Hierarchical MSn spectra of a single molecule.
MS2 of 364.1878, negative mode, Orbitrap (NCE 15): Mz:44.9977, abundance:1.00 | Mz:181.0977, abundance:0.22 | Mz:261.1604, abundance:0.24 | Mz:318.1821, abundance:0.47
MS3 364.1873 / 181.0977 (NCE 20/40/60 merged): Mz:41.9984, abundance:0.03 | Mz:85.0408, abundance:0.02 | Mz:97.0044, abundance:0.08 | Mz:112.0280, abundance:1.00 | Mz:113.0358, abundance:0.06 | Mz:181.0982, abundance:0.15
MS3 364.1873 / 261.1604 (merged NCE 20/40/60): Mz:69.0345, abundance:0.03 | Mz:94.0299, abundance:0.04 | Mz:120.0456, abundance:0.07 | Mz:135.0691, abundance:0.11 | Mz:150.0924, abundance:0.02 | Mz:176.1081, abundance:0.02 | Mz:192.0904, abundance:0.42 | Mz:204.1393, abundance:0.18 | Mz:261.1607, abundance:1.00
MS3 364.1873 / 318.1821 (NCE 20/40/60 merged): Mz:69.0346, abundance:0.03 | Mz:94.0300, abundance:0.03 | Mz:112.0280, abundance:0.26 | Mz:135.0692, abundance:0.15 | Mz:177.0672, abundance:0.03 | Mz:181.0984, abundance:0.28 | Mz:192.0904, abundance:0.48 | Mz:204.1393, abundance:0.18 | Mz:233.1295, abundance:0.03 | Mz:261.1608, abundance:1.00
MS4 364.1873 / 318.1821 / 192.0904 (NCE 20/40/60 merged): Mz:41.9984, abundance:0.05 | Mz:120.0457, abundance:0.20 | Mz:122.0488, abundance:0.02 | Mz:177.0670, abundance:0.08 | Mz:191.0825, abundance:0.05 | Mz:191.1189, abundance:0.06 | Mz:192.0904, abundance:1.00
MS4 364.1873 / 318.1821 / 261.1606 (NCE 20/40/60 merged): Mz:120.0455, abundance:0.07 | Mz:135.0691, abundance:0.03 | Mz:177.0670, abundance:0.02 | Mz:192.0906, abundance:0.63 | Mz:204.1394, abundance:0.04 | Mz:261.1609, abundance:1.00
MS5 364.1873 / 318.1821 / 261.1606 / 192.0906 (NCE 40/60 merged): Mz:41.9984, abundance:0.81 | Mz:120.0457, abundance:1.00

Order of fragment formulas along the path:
C18H26N3O5-, minus C9H13NO3 gives C9H13N2O2-
C18H26N3O5-, minus C3H5NO3 gives C15H21N2O2-
C18H26N3O5-, minus CH2O2 gives C17H24N3O3-, minus C7H12NO gives C10H12N2O2-
C18H26N3O5-, minus CH2O2 gives C17H24N3O3-, minus C2H3NO gives C15H21N2O2-, minus C5H9 gives C10H12N2O2-
Adduct	[M+HCOO]-
Formula	C17H25N3O3
Smiles	CCc1cc(C(=O)N(CC(=O)NC)CC2CCC2)cn(C)c1=O
Name	2-[N-(cyclobutylmethyl)-1-(5-ethyl-1-methyl-6-oxo-1,6-dihydropyridin-3-yl)formamido]-N-methylacetamide
